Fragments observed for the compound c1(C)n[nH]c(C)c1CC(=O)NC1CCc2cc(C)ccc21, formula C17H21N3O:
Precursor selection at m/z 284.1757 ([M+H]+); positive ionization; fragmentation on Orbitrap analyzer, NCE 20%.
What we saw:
masses = [109.076, 131.085, 137.071, 154.097, 284.176]
heights = [5, 34, 3, 13, 100]
